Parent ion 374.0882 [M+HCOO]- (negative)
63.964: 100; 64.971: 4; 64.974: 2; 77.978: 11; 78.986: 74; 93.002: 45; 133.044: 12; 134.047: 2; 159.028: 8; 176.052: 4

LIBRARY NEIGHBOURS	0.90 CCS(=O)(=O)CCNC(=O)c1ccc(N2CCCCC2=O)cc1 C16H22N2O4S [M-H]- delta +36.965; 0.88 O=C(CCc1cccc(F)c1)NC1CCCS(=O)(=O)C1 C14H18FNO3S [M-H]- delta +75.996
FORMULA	C15H17F2NO3S
SMILES	O=C(NC1CCCS(=O)(=O)C1)C1CC1c1cccc(F)c1F
NAME	2-(2,3-difluorophenyl)-N-(1,1-dioxo-1lambda6-thian-3-yl)cyclopropane-1-carboxamide
INSTRUMENT	Bruker timsTOF Pro 2
COLLISION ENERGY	60 eV
CCS	186.5
